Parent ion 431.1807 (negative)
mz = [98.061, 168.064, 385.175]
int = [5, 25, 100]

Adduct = [M+HCOO]-
Neutral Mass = 386.1817
Candidate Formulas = C21H29ClF2O2 (+0.2 ppm), C14H29ClF2N6S (-1.6 ppm), C19H25F3N2O3 (+2.0 ppm); 84 CHNOPSFCl formulas within 10 ppm
Formula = C19H25F3N2O3
Neutral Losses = CH2O2 (formic acid from the adduct) to 385.175
Smiles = N(CC1(c2ccccc2)CCOCC1)C(=O)N1CCOC(C(F)(F)F)C1C
Name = 3-methyl-N-[(4-phenyloxan-4-yl)methyl]-2-(trifluoromethyl)morpholine-4-carboxamide
Instrument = Bruker timsTOF Pro 2
Collision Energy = 20 eV
Ccs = 194.5
